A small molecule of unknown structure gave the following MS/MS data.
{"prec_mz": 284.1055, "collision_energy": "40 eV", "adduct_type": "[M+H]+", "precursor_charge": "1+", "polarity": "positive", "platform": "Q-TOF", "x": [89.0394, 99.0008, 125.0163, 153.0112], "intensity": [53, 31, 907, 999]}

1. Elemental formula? C14H18ClNO3
2. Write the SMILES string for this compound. COC1CC(CO)N(C(=O)c2cccc(Cl)c2C)C1
